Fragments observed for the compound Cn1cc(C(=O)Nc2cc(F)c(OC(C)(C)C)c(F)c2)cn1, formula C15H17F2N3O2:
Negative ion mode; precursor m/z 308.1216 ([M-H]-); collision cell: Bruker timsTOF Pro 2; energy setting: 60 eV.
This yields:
94.9942 : 47; 122.0052 : 49 C6HFNO-; 143.0191 : 100 C6H3F2NO-; 144.0016 : 3; 154.0105 : 4 C7H2F2NO-; 170.0059 : 49 C7H2F2NO2-; 180.0254 : 3; 187.0304 : 2; 207.0377 : 20 C10H5F2N2O-; 235.0207 : 16
250.0426 : 4
CCS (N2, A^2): 176.5
